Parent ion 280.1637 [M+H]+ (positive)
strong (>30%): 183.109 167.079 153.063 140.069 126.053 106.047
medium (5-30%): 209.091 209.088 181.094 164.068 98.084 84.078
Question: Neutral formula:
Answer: C12H20F3N3O
Question: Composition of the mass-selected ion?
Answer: C12H21F3N3O+
Question: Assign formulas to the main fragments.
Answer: 209.091 C8H12F3N2O+, 183.109 C7H14F3N2+, 167.079 C6H10F3N2+, 164.068 C7H9F3N+, 153.063 C5H8F3N2+, 140.069 C5H9F3N+, 126.053 C4H7F3N+, 106.047 C4H6F2N+
Question: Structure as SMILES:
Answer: CC1CC1NC(=O)N1CCN(CC(F)(F)F)C(C)C1
Question: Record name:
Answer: 3-methyl-N-(2-methylcyclopropyl)-4-(2,2,2-trifluoroethyl)piperazine-1-carboxamide
Question: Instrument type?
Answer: Bruker timsTOF Pro 2
Question: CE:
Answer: 40 eV
Question: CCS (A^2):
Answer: 160.9
